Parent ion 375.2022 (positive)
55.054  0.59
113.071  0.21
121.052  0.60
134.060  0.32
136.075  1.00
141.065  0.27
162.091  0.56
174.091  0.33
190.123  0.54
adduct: [M+H]+
neutral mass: 374.1954
formula: C19H26N4O4
fragments: 190.123 C12H16NO+; 174.091 C11H12NO+; 162.091 C10H12NO+; 136.075 C8H10NO+; 55.054 C4H7+
smiles: N1(CC(=O)NC2CCN(c3ccccc3OC)CC2)C(=O)NC(C)(C)C1=O
instrument: Orbitrap ID-X
collision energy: NCE 60
